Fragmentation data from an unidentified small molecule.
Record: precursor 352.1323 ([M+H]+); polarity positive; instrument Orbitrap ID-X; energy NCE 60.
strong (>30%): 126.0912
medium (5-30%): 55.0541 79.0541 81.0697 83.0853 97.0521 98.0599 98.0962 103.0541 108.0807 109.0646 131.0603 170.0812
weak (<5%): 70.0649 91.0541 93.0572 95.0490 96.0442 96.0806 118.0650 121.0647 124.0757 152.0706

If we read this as [M+H]+, the neutral should be 352.1323 - 1.0073 = 351.1250 Da.
Mass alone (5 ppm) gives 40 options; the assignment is C16H21N3O4S, error -0.7 ppm, RDBE 8.
The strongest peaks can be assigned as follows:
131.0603 C8H7N2+, loss of C8H15NO4S
126.0912 C7H12NO+, loss of C9H10N2O3S
109.0646 C7H9O+, loss of C9H13N3O3S
108.0807 C7H10N+, loss of C9H12N2O4S
103.0541 C8H7+, loss of C8H15N3O4S
81.0697 C6H9+, loss of C10H13N3O4S
55.0541 C4H7+, loss of C12H15N3O4S
Molecule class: Benzenesulfonamides
The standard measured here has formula C16H21N3O4S and structure CCC1=C(C)CN(C(=O)NCCc2ccc(S(N)(=O)=O)cc2)C1=O.
